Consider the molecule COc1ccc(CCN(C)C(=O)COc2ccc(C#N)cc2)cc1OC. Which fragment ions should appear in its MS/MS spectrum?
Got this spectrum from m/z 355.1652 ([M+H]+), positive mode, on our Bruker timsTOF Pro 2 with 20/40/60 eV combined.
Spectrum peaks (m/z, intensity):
Medium	79.0545 [C6H7+], 91.0545 [C7H7+], 103.0545 [C8H7+], 105.0700 [C8H9+], 107.0493 [C7H7O+], 119.0496 [C8H7O+], 133.0648 [C9H9O+], 134.0728 [C9H10O+], 135.0444 [C8H7O2+], 150.0679 [C9H10O2+], 355.1651 [C20H23N2O4+]
Tall	165.0915 [C10H13O2+]
CCS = 182.1
